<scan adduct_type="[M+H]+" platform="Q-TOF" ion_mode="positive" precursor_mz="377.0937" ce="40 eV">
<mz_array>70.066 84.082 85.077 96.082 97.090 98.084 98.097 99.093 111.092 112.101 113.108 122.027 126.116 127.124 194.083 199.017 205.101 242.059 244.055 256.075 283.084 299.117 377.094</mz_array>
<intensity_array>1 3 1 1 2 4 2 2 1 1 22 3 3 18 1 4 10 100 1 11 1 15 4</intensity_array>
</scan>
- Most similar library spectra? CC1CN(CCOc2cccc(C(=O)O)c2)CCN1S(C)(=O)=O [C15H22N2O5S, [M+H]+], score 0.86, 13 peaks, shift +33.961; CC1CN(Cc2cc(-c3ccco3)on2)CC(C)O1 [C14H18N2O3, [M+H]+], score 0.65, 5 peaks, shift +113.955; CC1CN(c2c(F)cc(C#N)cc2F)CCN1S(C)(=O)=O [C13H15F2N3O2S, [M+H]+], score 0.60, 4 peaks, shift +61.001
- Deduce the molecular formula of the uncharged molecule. C15H21ClN2O5S
- Peak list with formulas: 299.117 C14H20ClN2O3+; 256.075 C12H15ClNO3+; 242.059 C11H13ClNO3+; 127.124 C7H15N2+; 113.108 C6H13N2+
- functional_groups: carboxylic acid; tertiary amine; sulfonamide; benzene ring; piperazine; aryl chloride
- Resolved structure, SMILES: CC1CN(CCOc2ccc(C(=O)O)cc2Cl)CCN1S(C)(=O)=O
